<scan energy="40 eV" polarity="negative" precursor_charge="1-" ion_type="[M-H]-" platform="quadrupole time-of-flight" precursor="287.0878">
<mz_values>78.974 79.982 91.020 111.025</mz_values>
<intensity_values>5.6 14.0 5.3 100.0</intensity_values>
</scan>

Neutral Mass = 288.0944
Formula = C12H17FN2O3S
Fragments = 111.025 C6H4FO-; 79.982 H2NO2S-; 78.974 HNO2S-
Smiles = NS(=O)(=O)C1CCN(CCOc2ccc(F)cc2)C1
